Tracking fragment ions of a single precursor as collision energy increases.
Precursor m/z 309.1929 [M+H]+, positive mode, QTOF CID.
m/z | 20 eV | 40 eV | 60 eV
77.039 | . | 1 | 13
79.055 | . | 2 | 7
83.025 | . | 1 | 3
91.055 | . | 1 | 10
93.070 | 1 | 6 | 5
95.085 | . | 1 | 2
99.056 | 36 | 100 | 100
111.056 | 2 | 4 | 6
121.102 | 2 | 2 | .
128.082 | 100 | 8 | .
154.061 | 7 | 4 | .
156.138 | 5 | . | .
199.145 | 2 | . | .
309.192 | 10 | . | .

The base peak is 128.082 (C5H10N3O+) when the collision energy is low and 99.056 (C4H7N2O+) when it is high.
fragments	128.082 C5H10N3O+; 99.056 C4H7N2O+; 77.039 C6H5+
formula	C15H24N4O3
smiles	Cc1noc(CCNC(=O)NC2CC3(COC(C)(C)C3)C2)n1
